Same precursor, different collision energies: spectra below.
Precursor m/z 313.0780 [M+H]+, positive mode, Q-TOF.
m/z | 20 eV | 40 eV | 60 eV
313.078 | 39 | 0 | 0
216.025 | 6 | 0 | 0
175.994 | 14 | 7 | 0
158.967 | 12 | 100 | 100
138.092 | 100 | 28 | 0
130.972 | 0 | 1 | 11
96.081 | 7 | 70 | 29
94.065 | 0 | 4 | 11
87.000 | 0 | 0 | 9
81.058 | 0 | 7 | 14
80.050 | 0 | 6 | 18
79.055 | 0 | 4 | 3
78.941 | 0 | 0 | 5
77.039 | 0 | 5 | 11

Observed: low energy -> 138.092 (C8H12NO+) base peak; high energy -> 158.967 (C6H4ClOS+) base peak.
Note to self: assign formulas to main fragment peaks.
175.994 C6H7ClNOS+, 158.967 C6H4ClOS+, 138.092 C8H12NO+, 130.972 C5H4ClS+, 96.081 C6H10N+, 94.065 C6H8N+, 80.050 C5H6N+
State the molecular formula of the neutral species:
C14H17ClN2O2S
What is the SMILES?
Cc1csc(C(=O)NC(C)(C)c2c(C)noc2C)c1Cl
Compound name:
3-chloro-N-[2-(3,5-dimethyl-1,2-oxazol-4-yl)propan-2-yl]-4-methylthiophene-2-carboxamide
